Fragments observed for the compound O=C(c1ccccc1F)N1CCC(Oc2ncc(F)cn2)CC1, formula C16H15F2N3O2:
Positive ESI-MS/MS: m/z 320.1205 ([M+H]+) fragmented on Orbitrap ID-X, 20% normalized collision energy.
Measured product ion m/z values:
{"mz_array": [115.030,123.024,206.097],
 "intensity_array": [6,29,100]}
